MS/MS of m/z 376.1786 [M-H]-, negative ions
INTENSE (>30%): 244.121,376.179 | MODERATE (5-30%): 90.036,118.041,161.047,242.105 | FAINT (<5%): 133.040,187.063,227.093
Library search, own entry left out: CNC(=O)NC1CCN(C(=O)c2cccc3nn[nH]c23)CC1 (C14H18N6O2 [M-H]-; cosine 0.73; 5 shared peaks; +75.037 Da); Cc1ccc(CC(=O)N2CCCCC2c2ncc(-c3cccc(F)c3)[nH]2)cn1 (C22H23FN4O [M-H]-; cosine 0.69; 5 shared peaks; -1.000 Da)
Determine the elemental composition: C21H23N5O2
Give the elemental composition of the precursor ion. C21H22N5O2-
Key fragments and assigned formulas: 244.121 C12H14N5O-, 242.105 C12H12N5O-, 161.047 C7H5N4O-, 118.041 C6H4N3-, 90.036 C6H4N-
Please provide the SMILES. O=C(NC1CCN(C(=O)CCc2ccccc2)CC1)c1cccc2nn[nH]c12
What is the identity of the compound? N-[1-(3-phenylpropanoyl)piperidin-4-yl]-1H-1,2,3-benzotriazole-7-carboxamide
Instrument: Bruker timsTOF Pro 2
Which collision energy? 40 eV
Collision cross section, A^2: 193.1
